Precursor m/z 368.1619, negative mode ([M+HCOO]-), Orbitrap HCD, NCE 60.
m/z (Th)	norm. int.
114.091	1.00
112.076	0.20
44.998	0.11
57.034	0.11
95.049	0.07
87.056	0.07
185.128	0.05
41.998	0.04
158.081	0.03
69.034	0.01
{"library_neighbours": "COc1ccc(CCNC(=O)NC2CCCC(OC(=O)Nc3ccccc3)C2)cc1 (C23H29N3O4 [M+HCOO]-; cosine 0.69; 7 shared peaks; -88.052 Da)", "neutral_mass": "323.1645", "candidate_formulas": "C11H23ClFN7O (+0.1 ppm), C16H22FN3O3 (-2.5 ppm), C11H25N5O4S (+3.0 ppm), C17H26NO3P (-4.1 ppm); 15 CHNOPSFCl formulas within 5 ppm", "formula": "C16H22FN3O3", "fragments": "185.128 C9H17N2O2-, 114.091 C6H12NO-, 112.076 C6H10NO-, 95.049 C6H7O-, 87.056 C3H7N2O-, 57.034 C3H5O-, 44.998 CHO2-, 41.998 CNO-", "diagnostic_ions": "41.998 = cyanate", "smiles": "CCNC(=O)NC1CCCC(OC(=O)Nc2ccc(F)cc2)C1", "name": "3-(3-Ethylureido)cyclohexyl (4-fluorophenyl)carbamate"}
